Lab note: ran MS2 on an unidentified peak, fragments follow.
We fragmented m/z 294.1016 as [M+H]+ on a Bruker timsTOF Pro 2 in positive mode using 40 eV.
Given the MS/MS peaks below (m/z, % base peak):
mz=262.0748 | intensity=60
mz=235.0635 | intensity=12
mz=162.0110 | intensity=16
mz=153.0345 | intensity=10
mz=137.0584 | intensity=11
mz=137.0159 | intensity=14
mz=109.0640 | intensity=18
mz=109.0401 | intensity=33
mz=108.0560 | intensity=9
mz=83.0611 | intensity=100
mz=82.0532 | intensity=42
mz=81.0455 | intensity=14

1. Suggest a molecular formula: C14H16ClN3O2
2. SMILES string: COC(CNC(=O)c1cncn1C)c1ccc(Cl)cc1
3. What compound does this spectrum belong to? N-[2-(4-chlorophenyl)-2-methoxyethyl]-1-methyl-1H-imidazole-5-carboxamide
